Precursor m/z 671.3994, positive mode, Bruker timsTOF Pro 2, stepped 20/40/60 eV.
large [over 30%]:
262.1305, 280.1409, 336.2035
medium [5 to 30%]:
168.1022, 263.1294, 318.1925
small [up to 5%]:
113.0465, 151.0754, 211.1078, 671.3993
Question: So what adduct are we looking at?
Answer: [2M+H]+
Question: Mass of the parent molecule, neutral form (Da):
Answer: 335.1957
Question: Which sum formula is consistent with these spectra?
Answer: C16H25N5O3
Question: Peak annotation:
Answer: 336.2035 C16H26N5O3+, 318.1925 C16H24N5O2+, 280.1409 C12H18N5O3+, 262.1305 C12H16N5O2+, 168.1022 C9H14NO2+, 113.0465 C3H5N4O+
Question: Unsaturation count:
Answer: 7
Question: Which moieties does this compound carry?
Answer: amide; lactam
Question: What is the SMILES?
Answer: CC(C)(C)n1cnc(C(=O)NC2CCC(=O)NC2C2CCCO2)n1
